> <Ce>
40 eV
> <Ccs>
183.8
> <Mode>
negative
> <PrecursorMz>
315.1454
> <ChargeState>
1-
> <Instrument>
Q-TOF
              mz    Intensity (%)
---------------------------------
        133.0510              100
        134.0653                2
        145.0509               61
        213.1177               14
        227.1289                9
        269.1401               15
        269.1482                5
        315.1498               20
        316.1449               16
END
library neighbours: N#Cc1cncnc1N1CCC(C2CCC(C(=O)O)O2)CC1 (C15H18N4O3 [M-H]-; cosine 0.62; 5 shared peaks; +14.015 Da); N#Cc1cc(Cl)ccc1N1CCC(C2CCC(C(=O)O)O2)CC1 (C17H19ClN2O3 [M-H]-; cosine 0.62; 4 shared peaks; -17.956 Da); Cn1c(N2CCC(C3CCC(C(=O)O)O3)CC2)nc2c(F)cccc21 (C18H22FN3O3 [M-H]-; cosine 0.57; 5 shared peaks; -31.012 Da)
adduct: [M-H]-
candidate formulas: C16H20N4O3 (-2.7 ppm), C17H18F2N4 (+8.6 ppm), C13H23F3O5 (+9.2 ppm); 39 CHNOPSFCl formulas within 10 ppm
formula: C16H20N4O3
precursor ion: C16H19N4O3-
smiles: O=C(O)C1CCC(C2CCN(c3ncnc4[nH]ccc34)CC2)O1
